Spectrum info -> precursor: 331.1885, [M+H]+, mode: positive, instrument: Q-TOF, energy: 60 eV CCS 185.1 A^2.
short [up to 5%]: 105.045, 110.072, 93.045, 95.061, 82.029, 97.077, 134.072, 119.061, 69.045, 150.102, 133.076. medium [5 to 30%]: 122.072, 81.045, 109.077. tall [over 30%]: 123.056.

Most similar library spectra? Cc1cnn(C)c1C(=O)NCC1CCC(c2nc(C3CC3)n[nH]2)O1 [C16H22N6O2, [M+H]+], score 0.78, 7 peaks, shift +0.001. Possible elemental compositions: C16H22N6O2 (+2.4 ppm), C14H27N4O3P (-2.6 ppm), C11H28FN4O4P (-6.0 ppm), C15H29F3O2S (-8.5 ppm), C13H23F5N4 (-9.3 ppm); 38 CHNOPSFCl formulas within 10 ppm. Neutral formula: C16H22N6O2. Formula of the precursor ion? C16H23N6O2+. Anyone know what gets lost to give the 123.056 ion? C10H16N4O. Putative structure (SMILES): CCn1nccc1C1NC(=O)CCC1NC(=O)c1cc(C)nn1C.
